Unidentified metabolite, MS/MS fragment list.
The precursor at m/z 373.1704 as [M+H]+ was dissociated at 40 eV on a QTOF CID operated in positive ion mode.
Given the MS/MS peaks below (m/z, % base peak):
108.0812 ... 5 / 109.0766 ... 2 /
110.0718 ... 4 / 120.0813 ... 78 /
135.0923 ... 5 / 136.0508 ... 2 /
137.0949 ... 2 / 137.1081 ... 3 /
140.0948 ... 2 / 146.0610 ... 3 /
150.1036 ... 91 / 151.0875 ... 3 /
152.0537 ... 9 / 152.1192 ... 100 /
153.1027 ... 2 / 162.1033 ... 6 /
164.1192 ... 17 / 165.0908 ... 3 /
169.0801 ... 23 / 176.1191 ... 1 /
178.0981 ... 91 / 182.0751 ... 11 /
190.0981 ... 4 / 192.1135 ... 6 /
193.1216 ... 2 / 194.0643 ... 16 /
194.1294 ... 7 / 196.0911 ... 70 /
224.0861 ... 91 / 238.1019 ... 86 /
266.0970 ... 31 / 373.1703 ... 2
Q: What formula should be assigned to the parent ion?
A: C19H25N4O2S+
Q: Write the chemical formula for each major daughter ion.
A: 238.1019 C11H16N3OS+, 224.0861 C10H14N3OS+, 178.0981 C9H12N3O+, 152.1192 C8H14N3+, 150.1036 C8H12N3+
Q: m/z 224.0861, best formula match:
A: C10H14N3OS+
Q: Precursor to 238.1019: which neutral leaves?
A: C8H9NO
Q: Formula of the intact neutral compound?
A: C19H24N4O2S
Q: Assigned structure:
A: n1(C)nc2c(c1NC(=O)CSCC(=O)Nc1cccc(C)c1)CCCC2
